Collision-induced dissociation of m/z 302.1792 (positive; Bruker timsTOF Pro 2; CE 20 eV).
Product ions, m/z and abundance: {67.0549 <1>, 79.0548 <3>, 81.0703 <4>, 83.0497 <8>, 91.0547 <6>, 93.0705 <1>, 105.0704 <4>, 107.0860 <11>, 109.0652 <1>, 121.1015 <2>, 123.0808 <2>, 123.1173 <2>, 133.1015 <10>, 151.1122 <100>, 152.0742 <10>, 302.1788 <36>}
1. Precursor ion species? [M+H]+
2. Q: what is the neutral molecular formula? C15H27NO3S
3. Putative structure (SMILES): CCS(=O)(=O)CC(C)NC1C2CCOC2C12CCCC2
